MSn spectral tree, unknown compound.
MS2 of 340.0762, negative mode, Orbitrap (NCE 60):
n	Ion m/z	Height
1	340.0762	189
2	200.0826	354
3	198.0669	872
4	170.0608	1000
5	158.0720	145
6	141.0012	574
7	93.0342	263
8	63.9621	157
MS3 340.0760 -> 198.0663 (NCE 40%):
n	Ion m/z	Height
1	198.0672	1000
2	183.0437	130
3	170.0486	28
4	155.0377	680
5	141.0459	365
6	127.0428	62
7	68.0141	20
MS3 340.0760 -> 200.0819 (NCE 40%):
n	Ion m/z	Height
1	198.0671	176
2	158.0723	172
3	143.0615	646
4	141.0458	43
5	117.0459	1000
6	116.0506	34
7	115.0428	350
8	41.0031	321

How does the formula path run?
C17H14N3O3S- -(C6H6O2S)-> C11H8N3O-
C17H14N3O3S- -(C6H4O2S)-> C11H10N3O-
1. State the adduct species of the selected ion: [M-H]-
2. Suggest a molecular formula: C17H15N3O3S
3. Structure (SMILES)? Cn1nc(-c2ccccc2NS(=O)(=O)c2ccccc2)ccc1=O
